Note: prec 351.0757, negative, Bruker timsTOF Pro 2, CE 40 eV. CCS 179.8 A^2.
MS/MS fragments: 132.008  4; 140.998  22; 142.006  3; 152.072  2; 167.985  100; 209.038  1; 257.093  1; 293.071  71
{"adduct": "[M-H]-", "formula": "C16H17ClN2O5", "smiles": "Cc1noc(C)c1C(C)C(=O)Nc1ccc(OCC(=O)O)c(Cl)c1"}
